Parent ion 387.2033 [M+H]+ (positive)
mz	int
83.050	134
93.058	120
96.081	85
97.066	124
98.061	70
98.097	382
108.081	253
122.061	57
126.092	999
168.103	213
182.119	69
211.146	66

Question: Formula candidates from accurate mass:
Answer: C20H26N4O4 (+1.6 ppm), C12H31ClN8O2S (-4.9 ppm), C13H23FN10O3 (+5.6 ppm), C23H28ClFN2 (+9.1 ppm), C16H30N6OS2 (+9.8 ppm); 77 CHNOPSFCl formulas within 10 ppm
Question: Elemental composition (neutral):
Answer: C20H26N4O4
Question: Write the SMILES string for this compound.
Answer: O=C1CN(C(=O)CN2CCC(C(O)C(=O)NC3CC3)CC2)c2ccccc2N1
Question: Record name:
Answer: N-cyclopropyl-2-hydroxy-2-{1-[2-oxo-2-(3-oxo-1,2,3,4-tetrahydroquinoxalin-1-yl)ethyl]piperidin-4-yl}acetamide
Question: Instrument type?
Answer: Bruker timsTOF Pro 2
Question: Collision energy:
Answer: 60 eV
Question: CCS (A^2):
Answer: 198.4
